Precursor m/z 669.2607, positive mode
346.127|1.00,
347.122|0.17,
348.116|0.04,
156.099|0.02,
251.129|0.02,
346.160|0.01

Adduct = [2M+Na]+
Neutral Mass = 323.1355
Formula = C17H22FNO2S
Smiles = O=C(NCC1(O)CCSCC1)C1(c2cccc(F)c2)CCC1
Instrument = Bruker timsTOF Pro 2
Collision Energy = 60 eV
Ccs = 251.1
